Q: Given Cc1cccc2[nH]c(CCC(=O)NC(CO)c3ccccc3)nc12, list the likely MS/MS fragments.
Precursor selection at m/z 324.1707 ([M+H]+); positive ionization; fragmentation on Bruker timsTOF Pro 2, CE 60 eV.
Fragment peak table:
77.0398 / 121; 79.0550 / 37; 91.0554 / 64; 103.0550 / 266; 106.0662 / 73; 117.0582 / 28; 118.0661 / 113; 144.0691 / 32; 145.0771 / 1000; 159.0924 / 213; 187.0871 / 45
